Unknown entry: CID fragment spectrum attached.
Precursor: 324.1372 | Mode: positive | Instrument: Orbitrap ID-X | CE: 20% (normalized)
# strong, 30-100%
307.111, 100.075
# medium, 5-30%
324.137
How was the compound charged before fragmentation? [M+H]+. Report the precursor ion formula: C15H22N3O3S+. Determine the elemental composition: C15H21N3O3S. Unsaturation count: 7. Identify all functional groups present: amide, tertiary amine, morpholine, thiophene. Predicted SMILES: NC(=O)c1c(NC(=O)CN2CCOCC2)sc2c1CCCC2.
